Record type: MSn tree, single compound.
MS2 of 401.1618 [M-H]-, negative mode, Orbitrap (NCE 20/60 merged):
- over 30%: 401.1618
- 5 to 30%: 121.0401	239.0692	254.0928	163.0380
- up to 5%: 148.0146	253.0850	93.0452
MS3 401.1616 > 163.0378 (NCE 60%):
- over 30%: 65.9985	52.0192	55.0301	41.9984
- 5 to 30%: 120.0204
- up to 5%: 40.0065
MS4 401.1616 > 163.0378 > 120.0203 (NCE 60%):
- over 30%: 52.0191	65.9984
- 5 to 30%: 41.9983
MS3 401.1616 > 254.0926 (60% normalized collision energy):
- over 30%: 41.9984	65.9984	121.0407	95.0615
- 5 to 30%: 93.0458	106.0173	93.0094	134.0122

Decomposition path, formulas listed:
C23H21N4O3- -(C16H16NO)-> C7H5N3O2- -(C2H3O)-> C5H2N3O-
C23H21N4O3- -(C9H9NO)-> C14H12N3O2-
formula	C23H22N4O3
smiles	CC(NC(=O)c1cn(C)c2c(=O)n(Cc3ccccc3)c(=O)[nH]c12)c1ccccc1
